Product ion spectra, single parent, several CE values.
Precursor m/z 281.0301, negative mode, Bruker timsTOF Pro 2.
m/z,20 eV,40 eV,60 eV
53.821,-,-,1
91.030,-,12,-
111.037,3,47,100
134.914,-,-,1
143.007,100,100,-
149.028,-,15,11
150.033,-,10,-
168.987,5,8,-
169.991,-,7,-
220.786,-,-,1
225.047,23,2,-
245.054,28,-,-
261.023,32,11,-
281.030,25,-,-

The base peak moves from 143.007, C7H5ClF-, at the lowest energy to 111.037, C5H4FN2-, at the highest.
Adduct: [M-H]-
Fragments: 261.023 C13H7ClFN2O-; 245.054 C13H7F2N2O-; 225.047 C13H6FN2O-; 143.007 C7H5ClF-; 111.037 C5H4FN2-; 91.030 C5H3N2-
Formula: C13H9ClF2N2O
Smiles: O=C(Cc1ccc(F)cc1Cl)Nc1ccncc1F
